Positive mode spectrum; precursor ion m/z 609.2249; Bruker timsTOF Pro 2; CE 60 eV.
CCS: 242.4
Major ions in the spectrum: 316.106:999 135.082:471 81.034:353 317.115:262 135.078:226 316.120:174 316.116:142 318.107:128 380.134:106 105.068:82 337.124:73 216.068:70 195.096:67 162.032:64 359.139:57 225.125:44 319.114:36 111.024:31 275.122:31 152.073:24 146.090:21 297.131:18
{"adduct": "[2M+Na]+", "neutral_mass": "293.1164", "precursor_ion": "C34H30N6NaO4+", "fragments": "316.106 C17H15N3NaO2+, 81.034 C5H5O+", "formula": "C17H15N3O2", "rdbe": "12", "groups": "amide; nitrile; benzene ring; indole; furan", "smiles": "N#CCCN(Cc1ccco1)C(=O)c1ccc2cc[nH]c2c1"}
